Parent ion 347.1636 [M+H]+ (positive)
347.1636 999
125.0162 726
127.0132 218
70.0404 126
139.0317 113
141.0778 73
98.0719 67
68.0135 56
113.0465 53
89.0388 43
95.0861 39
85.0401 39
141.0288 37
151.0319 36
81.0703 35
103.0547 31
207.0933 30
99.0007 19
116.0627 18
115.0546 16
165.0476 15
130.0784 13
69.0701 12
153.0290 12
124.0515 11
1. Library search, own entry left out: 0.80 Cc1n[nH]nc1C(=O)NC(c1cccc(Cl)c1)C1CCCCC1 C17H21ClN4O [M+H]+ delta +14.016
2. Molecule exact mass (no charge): 346.1560
3. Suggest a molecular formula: C18H23ClN4O
4. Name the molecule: N-[(3-chlorophenyl)(cyclohexyl)methyl]-1-ethyl-1H-1,2,3-triazole-5-carboxamide
5. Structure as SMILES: CCn1nncc1C(=O)NC(c1cccc(Cl)c1)C1CCCCC1
6. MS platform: Bruker timsTOF Pro 2
7. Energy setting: 20/40/60 eV combined
8. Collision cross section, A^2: 191.6
